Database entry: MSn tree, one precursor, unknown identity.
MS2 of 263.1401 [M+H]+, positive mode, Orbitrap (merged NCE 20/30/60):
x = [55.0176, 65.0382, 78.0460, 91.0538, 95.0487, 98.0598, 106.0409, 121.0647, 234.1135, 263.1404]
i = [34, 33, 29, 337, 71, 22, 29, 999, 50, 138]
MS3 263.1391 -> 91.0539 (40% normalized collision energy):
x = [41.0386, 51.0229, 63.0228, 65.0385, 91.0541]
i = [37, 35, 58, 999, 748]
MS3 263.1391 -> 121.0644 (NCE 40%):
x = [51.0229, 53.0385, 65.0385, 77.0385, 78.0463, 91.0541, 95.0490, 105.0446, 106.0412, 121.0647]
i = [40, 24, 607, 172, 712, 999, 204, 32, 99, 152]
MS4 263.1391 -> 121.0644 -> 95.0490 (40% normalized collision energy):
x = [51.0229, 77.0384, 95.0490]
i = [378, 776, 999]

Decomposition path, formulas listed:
C14H19N2O3+ -(C7H12N2O3)-> C7H7+
C14H19N2O3+ -(C6H10N2O2)-> C8H9O+ -(C2H2)-> C6H7O+
Formula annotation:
C14H18N2O3
Any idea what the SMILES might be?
COc1cccc(CNC(=O)C2CCC(=O)NC2)c1
